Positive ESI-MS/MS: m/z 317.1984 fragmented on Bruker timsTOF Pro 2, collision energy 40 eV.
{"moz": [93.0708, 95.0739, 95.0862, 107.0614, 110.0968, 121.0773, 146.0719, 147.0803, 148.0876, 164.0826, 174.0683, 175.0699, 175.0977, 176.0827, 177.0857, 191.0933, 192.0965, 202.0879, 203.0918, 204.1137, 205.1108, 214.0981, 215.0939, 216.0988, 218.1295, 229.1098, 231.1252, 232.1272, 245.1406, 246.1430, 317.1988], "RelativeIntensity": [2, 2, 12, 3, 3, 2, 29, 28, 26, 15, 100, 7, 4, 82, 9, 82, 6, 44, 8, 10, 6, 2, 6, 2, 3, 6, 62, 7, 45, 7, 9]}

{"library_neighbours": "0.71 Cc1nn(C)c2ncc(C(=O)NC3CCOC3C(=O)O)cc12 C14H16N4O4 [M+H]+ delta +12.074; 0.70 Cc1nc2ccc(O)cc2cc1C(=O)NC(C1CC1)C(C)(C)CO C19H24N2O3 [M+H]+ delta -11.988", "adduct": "[M+H]+", "formula": "C17H24N4O2", "smiles": "COC1C(C)C(NC(=O)c2cnc3c(c2)c(C)nn3C)C1(C)C"}
